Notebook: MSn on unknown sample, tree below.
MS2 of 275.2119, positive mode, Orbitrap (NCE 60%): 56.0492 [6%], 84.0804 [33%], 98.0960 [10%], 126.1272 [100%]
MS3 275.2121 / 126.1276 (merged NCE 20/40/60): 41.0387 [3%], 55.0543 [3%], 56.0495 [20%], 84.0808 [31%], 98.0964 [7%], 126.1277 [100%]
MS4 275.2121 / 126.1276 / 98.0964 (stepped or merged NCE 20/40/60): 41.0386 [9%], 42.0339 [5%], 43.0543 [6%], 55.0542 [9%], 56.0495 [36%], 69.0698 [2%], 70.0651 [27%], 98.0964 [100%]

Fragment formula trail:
C17H27N2O+, minus C9H11NO gives C8H16N+, minus C2H4 gives C6H12N+
Adduct: [M+H]+
Formula: C17H26N2O
Class: Carboxylic acids and derivatives / Amino acids, peptides, and analogues
Smiles: CCCN1CCCCC1C(=O)Nc1c(C)cccc1C
Name: Ropivacaine
